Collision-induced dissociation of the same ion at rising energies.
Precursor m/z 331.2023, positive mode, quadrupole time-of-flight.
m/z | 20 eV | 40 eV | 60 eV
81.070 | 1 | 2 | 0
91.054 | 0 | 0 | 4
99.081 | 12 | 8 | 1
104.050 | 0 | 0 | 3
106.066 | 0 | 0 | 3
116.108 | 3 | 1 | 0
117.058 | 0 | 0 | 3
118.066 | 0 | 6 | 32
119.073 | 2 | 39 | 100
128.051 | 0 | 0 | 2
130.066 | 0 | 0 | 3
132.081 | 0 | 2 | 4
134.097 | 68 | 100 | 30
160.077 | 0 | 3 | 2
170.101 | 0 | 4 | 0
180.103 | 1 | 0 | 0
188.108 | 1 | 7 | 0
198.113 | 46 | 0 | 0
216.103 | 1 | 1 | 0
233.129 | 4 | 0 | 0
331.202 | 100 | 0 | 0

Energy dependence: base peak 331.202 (C19H27N2O3+) at low CE -> 119.073 (C8H9N+) at high CE.
Adduct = [M+H]+
Formula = C19H26N2O3
Smiles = CCc1ccccc1N1CC(C(=O)NC(C)C2CCCO2)CC1=O
Name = 1-(2-ethylphenyl)-5-oxo-N-[1-(oxolan-2-yl)ethyl]pyrrolidine-3-carboxamide
